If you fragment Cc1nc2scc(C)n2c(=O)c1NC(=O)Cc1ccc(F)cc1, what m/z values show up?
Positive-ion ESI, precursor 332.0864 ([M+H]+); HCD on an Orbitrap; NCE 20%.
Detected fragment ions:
MAJOR (30-100%): 196.054; 314.075; 332.086 | MODERATE (5-30%): 153.048 | MINOR (0-5%): 109.045; 125.015; 151.032; 236.048; 288.096
